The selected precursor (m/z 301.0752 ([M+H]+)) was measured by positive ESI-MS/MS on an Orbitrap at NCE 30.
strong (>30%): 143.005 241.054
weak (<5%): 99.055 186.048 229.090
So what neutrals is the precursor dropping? C2H4O2 (acetic acid) to 241.054. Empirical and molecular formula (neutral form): C13H14ClFN2O3. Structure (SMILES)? O=C(O)CC1C(=O)NCCN1Cc1c(F)cccc1Cl.
